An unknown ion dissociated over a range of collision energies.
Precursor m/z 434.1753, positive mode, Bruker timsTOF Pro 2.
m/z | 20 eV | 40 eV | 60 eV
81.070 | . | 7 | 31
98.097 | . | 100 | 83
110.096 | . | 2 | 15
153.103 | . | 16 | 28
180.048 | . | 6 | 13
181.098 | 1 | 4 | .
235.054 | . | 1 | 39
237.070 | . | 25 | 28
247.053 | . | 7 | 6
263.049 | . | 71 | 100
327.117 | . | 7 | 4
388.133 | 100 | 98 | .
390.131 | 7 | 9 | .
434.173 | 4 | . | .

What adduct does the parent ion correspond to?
[M+H]+
Write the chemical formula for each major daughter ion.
388.133 C19H22N3O4S+, 180.048 C9H10NOS+, 153.103 C8H13N2O+, 110.096 C7H12N+, 98.097 C6H12N+, 81.070 C6H9+
What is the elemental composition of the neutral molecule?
C21H27N3O5S
Candidate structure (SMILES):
O(CC)C(=O)c1c(NC(=O)CN2C(=O)NC3(CCCCC3)C2=O)sc2c1CCCC2
